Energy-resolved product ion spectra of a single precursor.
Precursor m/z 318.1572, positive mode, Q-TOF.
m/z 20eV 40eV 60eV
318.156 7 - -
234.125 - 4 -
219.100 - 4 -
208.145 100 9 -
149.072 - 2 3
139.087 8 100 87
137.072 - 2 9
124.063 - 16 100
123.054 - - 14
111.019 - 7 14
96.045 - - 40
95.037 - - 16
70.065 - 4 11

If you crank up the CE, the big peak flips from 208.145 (C11H18N3O+) to 124.063 (C6H8N2O+).
adduct	[M+K]+
formula	C15H25N3O2
smiles	OC(CN1CCCC2(CCOCC2)C1)Cn1cccn1
name	1-{9-oxa-2-azaspiro[5.5]undecan-2-yl}-3-(1H-pyrazol-1-yl)propan-2-ol
